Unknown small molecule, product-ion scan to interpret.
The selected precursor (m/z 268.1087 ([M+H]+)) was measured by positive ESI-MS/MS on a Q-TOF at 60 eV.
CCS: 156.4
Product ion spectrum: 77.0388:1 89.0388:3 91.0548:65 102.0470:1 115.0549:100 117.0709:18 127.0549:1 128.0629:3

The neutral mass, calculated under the [M+H]+ assumption, is 268.1087 - 1.0073 = 267.1014 Da.
Considering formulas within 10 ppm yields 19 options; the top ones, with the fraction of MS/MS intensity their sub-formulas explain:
C12H14FN3O3 -1.9 ppm, 100%
C15H13N3O2 +2.4 ppm, 100%
C13H18NO3P -3.8 ppm, 100%
C10H14ClN7 +5.6 ppm, 100%
NOTE: C15H13N3O2 and C10H14ClN7 tie on coverage -> reporting C15H13N3O2 (+2.4 ppm, RDBE 11)
Main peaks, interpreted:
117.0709 C9H9+, loss of C6H5N3O2
115.0549 C9H7+, loss of C6H7N3O2
91.0548 C7H7+, loss of C8H7N3O2
Fragment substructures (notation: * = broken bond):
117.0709 *C1(c2ccccc2)CC1
115.0549 *C1(c2ccccc2)CC1
Identified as 3-[(1,2-oxazol-3-yl)methyl]-5-(1-phenylcyclopropyl)-1,2,4-oxadiazole (C15H13N3O2); SMILES: c1cccc(C2(c3nc(Cc4ccon4)no3)CC2)c1
